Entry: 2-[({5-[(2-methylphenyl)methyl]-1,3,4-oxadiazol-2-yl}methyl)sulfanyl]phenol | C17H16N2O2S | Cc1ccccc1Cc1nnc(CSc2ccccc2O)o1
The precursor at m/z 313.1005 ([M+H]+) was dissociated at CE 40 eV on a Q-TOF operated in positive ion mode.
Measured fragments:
s, over 30% at m/z 188.095; 137.006; 105.070; 92.062.
m, 5 to 30% at m/z 164.017; 148.075; 139.021; 132.057; 130.065; 129.058; 103.054; 91.054.
Collision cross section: 168.0
